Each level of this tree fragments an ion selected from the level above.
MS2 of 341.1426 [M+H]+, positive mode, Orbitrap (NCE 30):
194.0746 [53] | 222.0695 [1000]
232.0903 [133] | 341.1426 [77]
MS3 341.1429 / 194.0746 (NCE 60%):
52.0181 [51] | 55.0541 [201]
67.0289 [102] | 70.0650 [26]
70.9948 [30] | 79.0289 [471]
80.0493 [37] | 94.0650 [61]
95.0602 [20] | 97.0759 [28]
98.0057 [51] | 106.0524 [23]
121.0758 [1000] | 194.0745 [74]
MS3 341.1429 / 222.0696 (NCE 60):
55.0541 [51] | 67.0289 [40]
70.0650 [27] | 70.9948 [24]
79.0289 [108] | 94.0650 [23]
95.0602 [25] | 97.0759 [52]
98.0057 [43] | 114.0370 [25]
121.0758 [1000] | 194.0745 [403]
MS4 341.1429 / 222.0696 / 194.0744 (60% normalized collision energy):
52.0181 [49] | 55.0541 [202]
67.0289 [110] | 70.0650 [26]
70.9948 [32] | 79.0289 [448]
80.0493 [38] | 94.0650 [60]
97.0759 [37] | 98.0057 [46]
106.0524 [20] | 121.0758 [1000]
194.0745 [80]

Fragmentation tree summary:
C18H21N4OS+, minus C9H9NO gives C9H12N3S+
C18H21N4OS+, minus C8H9N gives C10H12N3OS+, minus CO gives C9H12N3S+
formula	C18H20N4OS
smiles	C1CN(C(=O)CSc2cc(N3CCCC3)ncn2)c2ccccc21
